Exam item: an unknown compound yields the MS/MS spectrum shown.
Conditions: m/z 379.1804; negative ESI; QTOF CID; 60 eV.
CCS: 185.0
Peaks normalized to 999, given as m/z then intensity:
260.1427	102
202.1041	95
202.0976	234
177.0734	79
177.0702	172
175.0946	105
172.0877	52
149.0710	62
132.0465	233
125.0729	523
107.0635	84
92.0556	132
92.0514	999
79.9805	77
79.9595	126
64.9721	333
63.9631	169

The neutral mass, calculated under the [M-H]- assumption, is 379.1804 + 1.0073 = 380.1877 Da.
At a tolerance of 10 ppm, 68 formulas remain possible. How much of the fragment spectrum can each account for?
C12H29N8O2PS +1.3 ppm, 96%
C18H28N4O3S -1.4 ppm, 96%
C13H28F4N4O2S +2.0 ppm, 91%
C11H25FN10O2S +2.6 ppm, 96%
C16H33N2O4PS -5.8 ppm, 87%
Parsimony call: C18H28N4O3S (-1.4 ppm, RDBE 7) beats C12H29N8O2PS, which covers the fragments equally but needs more heteroatom kinds.
Main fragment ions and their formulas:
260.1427 C11H22N3O2S-, loss of C7H5NO
202.0976 C11H12N3O-, loss of C7H15NO2S
177.0702 C6H13N2O2S-, loss of C12H14N2O
132.0465 C8H6NO-, loss of C10H21N3O2S
125.0729 C6H9N2O-, loss of C12H18N2O2S
92.0556 C3H10NS-, loss of C15H17N3O3
92.0514 C6H6N-, loss of C12H21N3O3S
64.9721 HO2S-, loss of C18H26N4O
63.9631 O2S-, loss of C18H27N4O
Assigned: 2-[4-(azepane-1-sulfonyl)piperazin-1-yl]-N-phenylacetamide / C18H28N4O3S / O=C(CN1CCN(S(=O)(=O)N2CCCCCC2)CC1)Nc1ccccc1
